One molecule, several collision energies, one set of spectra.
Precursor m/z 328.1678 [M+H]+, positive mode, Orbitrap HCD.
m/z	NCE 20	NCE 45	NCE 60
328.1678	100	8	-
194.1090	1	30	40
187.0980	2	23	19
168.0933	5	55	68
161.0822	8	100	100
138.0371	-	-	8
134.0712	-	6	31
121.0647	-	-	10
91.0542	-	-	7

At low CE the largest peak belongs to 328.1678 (C16H19FN7+); by high CE, 161.0822 (C8H9N4+) is largest.
fragments: 194.1090 C10H13FN3+; 187.0980 C10H11N4+; 168.0933 C8H11FN3+; 161.0822 C8H9N4+; 134.0712 C7H8N3+
formula: C16H18FN7
smiles: CCc1ncnc(N2CCN(c3ncnc4cc[nH]c34)CC2)c1F
